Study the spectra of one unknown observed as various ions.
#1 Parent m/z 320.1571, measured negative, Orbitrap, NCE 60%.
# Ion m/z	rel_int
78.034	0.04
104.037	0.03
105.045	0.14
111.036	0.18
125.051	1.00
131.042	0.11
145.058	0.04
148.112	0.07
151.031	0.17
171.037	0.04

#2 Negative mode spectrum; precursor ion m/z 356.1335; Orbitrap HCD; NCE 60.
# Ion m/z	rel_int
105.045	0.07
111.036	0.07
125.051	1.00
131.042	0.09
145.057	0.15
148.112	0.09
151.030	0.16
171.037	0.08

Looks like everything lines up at 321.1644 from 320.1571 as [M-H]-, 321.1641 from 356.1335 as [M+Cl]- neutral.
{"formula": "C17H21F2N3O", "fragments": "from the [M-H]- precursor, 148.112 C10H14N-; 131.042 C5H5F2N2-; 125.051 C6H6FN2-; 111.036 C5H4FN2-; 105.045 C6H5N2-", "smiles": "CCC(C)c1ccc(NC(=O)Cn2nc(C(F)F)cc2C)cc1"}
